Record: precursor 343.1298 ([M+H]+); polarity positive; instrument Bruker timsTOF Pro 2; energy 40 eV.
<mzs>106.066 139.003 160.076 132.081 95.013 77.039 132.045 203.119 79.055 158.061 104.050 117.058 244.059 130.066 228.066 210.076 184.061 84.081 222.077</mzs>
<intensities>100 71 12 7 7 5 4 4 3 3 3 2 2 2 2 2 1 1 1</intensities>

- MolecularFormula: C18H18N2O5
- Compound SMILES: c1(C(=O)N(CC)C2CCN(c3ccccc3)C2=O)ccc(C(=O)O)o1
